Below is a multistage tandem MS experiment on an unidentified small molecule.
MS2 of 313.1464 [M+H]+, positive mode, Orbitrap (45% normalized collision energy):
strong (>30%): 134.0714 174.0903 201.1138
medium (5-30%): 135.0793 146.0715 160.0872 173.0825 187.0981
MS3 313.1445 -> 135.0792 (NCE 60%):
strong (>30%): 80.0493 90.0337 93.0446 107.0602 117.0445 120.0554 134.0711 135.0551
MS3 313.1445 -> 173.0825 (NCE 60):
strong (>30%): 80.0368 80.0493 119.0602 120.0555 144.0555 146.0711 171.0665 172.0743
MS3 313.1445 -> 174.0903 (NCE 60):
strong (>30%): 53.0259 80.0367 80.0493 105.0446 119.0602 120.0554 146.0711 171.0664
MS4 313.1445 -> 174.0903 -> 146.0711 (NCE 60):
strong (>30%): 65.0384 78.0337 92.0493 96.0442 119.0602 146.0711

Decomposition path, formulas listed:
C17H18FN4O+ -(C8H9FO)-> C9H9N4+
formula: C17H17FN4O
smiles: c1(F)ccc(OCCNc2nccn3nc(C4CC4)cc23)cc1
